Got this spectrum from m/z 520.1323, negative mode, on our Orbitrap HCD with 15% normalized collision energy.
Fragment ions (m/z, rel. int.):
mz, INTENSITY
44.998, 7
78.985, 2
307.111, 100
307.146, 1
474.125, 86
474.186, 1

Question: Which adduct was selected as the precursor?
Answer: [M+HCOO]-
Question: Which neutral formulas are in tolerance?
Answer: C21H25N5O4S2 (-1.5 ppm), C23H26ClN3O4S (+1.8 ppm), C19H32Cl2FNO5S (-4.5 ppm); 171 CHNOPSFCl formulas within 5 ppm
Question: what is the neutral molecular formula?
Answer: C23H26ClN3O4S
Question: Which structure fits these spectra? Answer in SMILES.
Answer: C(C(=O)N(CC)CC)n1cc(S(=O)(=O)CC(=O)NCc2ccccc2Cl)c2ccccc21
